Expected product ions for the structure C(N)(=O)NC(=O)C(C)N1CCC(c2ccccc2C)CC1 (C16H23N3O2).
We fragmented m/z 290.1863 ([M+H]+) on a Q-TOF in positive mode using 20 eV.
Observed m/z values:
290.187:19[C16H24N3O2+] 273.161:100[C16H21N2O2+] 247.181:82[C15H23N2O+] 202.160:92[C14H20N+]
Ion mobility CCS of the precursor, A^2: 173.0
